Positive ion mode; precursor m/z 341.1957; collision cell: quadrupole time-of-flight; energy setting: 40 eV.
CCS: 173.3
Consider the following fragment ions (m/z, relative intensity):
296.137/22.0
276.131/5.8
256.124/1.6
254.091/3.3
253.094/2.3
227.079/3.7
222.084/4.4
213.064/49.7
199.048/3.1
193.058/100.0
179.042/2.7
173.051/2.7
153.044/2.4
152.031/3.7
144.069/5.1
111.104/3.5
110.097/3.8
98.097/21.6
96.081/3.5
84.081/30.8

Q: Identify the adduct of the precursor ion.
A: [M+H]+
Q: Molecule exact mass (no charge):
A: 340.1875
Q: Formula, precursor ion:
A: C17H24F3N4+
Q: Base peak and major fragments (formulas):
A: 213.064 C10H8F3N2+, 193.058 C10H7F2N2+, 84.081 C5H10N+
Q: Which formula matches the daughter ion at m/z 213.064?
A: C10H8F3N2+
Q: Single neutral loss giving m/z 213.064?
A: C7H16N2
Q: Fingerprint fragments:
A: 84.081 = tetrahydropyridinium (piperidine type)
Q: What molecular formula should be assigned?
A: C17H23F3N4
Q: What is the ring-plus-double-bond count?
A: 7
Q: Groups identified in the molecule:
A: tertiary amine, aniline nitrogen, nitrile, benzene ring, piperidine, trifluoromethyl
Q: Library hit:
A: 5-({2-[4-(dimethylamino)piperidin-1-yl]ethyl}amino)-2-(trifluoromethyl)benzonitrile
Q: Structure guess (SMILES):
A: CN(C)C1CCN(CCNc2ccc(C(F)(F)F)c(C#N)c2)CC1
